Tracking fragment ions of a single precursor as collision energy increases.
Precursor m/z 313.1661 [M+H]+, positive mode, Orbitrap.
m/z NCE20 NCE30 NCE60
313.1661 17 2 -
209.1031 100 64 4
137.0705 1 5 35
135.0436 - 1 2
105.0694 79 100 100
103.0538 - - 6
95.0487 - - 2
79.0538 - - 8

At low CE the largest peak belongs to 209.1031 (C9H13N4O2+); by high CE, 105.0694 (C8H9+) is largest.
FRAGMENTS	209.1031 C9H13N4O2+; 105.0694 C8H9+
FORMULA	C17H20N4O2
NAME	6-morpholino-N-(1-phenylethyl)pyrimidine-4-carboxamide
SMILES	CC(NC(=O)c1cc(N2CCOCC2)ncn1)c1ccccc1
